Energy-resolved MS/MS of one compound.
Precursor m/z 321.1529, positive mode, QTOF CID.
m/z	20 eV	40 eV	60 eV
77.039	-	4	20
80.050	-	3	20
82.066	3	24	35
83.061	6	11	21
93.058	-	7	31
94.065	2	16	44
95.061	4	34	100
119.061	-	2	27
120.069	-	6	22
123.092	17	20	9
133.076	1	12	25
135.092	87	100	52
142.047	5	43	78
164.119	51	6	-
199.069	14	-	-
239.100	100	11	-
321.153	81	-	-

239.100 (C12H13F2N2O+) dominates at low energy and 95.061 (C5H7N2+) at high energy.
Adduct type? [M+H]+. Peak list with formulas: 239.100 C12H13F2N2O+, 199.069 C9H9F2N2O+, 142.047 C7H6F2N+, 135.092 C8H11N2+, 133.076 C8H9N2+, 123.092 C7H11N2+, 120.069 C7H8N2+, 95.061 C5H7N2+. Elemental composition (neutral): C16H18F2N4O. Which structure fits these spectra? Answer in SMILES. Cn1nccc1C1CCCN1CC(=O)Nc1ccc(F)c(F)c1.
